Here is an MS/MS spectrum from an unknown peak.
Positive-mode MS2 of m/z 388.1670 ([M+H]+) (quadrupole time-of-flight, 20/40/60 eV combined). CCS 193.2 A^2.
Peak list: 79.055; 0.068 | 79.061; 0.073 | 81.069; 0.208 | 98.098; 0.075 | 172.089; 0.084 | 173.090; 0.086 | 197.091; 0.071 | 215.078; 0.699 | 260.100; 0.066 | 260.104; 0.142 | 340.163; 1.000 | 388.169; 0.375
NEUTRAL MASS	387.1592
FORMULA	C18H24F3N3OS
SMILES	CSC1CCCC(NC(=O)C2CCc3nc(C)nc(C(F)(F)F)c3C2)C1
